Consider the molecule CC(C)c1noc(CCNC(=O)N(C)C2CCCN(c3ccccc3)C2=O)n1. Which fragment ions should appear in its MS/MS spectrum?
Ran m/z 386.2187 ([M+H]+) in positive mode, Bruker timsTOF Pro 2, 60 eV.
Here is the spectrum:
>30%	84.081 [C5H10N+], 127.051 [C5H7N2O2+], 155.082 [C7H11N2O2+]
5-30%	82.065 [C5H8N+], 98.060 [C5H8NO+], 106.065 [C7H8N+], 111.055 [C5H7N2O+], 112.076 [C6H10NO+], 113.035 [C4H5N2O2+], 113.072 [C5H9N2O+], 139.051 [C6H7N2O2+], 139.087 [C7H11N2O+], 146.097 [C10H12N+], 167.082 [C8H11N2O2+]
Ion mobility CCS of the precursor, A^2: 187.2
